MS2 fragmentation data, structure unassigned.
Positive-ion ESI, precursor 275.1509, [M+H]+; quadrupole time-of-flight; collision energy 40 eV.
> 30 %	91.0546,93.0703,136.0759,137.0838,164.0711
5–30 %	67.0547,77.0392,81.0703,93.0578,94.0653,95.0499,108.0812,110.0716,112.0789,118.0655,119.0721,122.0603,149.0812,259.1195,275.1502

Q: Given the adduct [M+H]+, what is the neutral mass? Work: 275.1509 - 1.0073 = 274.1436 Da.
With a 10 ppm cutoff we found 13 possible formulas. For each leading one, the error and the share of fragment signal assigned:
C11H19FN4O3 -1.8 ppm, 87%
C14H18N4O2 +2.4 ppm, 98%
C9H19ClN8 +5.5 ppm, 93%
C11H22N4O2S -9.9 ppm, 85%
Result: C14H18N4O2 explains the most MS/MS signal at +2.4 ppm, RDBE 8.
Interpreting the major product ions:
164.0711 C9H10NO2+, loss of C5H9N3
136.0759 C8H10NO+, loss of C6H9N3O
110.0716 C5H8N3+, loss of C9H11NO2
108.0812 C7H10N+, loss of C7H9N3O2
93.0578 C6H7N+, loss of C8H12N3O2
Annotation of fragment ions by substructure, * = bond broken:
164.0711 *C(=O)c1cc(O)nc(C(C)C)c1
136.0759 *c1cc(O)nc(C(C)C)c1
110.0716 *N(C)c1cnn(C)c1
The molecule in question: 2-hydroxy-N-methyl-N-(1-methyl-1H-pyrazol-4-yl)-6-(propan-2-yl)pyridine-4-carboxamide (C14H18N4O2), SMILES CC(C)c1cc(C(=O)N(C)c2cnn(C)c2)cc(O)n1.
